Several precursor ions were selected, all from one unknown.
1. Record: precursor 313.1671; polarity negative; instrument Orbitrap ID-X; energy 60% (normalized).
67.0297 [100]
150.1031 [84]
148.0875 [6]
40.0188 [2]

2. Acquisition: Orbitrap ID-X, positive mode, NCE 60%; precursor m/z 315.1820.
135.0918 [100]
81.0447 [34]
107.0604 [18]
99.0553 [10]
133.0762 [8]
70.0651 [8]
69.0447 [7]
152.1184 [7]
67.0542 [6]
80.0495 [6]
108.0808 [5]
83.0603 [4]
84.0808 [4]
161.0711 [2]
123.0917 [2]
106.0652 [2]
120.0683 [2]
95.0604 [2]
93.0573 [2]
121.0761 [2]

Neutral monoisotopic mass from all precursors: 314.1744 from 313.1671 as [M-H]-; 314.1747 from 315.1820 as [M+H]+.
Question: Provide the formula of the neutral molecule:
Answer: C17H22N4O2
Question: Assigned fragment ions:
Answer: from the [M-H]- precursor, 150.1031 C8H12N3-; 148.0875 C8H10N3-; 67.0297 C3H3N2-
Question: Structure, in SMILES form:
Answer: COCc1cccc(NC(=O)N2CCCCC2c2ccn[nH]2)c1
